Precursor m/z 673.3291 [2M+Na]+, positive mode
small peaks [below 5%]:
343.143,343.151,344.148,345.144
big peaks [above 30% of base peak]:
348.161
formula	C17H27NO3S
fragments	348.161 C17H27NNaO3S+
instrument	Bruker timsTOF Pro 2
collision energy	20 eV
ccs	253.7
